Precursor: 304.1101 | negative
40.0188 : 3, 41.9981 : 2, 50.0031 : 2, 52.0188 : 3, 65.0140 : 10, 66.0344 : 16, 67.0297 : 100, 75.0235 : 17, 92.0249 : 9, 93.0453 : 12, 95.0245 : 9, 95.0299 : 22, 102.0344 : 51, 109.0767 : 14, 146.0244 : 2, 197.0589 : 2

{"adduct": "[M-H]-", "neutral_mass": "305.1176", "candidate_formulas": "C13H18F3N3S (+0.1 ppm), C15H16FN3O3 (-0.6 ppm), C18H15N3O2 (+3.1 ppm); 19 CHNOPSFCl formulas within 5 ppm", "formula": "C15H16FN3O3", "smiles": "O=C(NC(C(=O)O)c1ccccc1F)c1ccn(C(C)C)n1", "instrument": "Orbitrap ID-X", "collision_energy": "NCE 60"}
